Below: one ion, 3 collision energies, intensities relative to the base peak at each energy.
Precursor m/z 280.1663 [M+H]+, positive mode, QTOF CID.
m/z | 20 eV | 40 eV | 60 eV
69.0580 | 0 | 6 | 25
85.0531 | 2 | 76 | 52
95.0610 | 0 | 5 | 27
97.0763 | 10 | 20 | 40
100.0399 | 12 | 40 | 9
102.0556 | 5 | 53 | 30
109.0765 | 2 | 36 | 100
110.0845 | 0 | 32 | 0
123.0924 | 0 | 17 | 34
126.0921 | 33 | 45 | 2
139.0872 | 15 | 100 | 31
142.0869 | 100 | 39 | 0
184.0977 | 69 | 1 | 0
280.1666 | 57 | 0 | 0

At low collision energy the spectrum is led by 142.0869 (C7H12NO2+); at high energy, 109.0765 (C6H9N2+) takes over.
- Annotated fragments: 184.0977 C9H14NO3+; 142.0869 C7H12NO2+; 139.0872 C7H11N2O+; 126.0921 C7H12NO+; 123.0924 C7H11N2+; 110.0845 C6H10N2+; 109.0765 C6H9N2+; 102.0556 C4H8NO2+
- Neutral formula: C14H21N3O3
- Annotation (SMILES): C=CCOCC(=O)N1CCOCC1c1c(C)n[nH]c1C
